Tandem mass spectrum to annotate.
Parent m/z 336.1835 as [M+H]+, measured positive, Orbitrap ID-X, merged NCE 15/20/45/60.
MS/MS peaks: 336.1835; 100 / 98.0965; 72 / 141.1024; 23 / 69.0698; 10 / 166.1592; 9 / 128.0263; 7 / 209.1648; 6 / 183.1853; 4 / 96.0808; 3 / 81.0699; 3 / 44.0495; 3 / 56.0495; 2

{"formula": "C18H26ClN3O", "groups": "tertiary amine, urea, benzene ring, piperidine, aryl chloride", "smiles": "c1(NC(=O)NCC2CCN(C3CCCC3)CC2)ccccc1Cl"}
